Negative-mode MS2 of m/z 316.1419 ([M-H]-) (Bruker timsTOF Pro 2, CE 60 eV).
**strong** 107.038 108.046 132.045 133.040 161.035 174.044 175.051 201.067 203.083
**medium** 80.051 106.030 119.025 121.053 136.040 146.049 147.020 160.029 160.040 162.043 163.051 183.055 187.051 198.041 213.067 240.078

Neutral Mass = 317.1488
Formula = C15H19N5O3
Groups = amide; phenol; methoxy; pyridine; pyrrolidine
Smiles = COC1CN(C(=O)c2cc(C)nc(O)c2)CC1c1cn(C)nn1
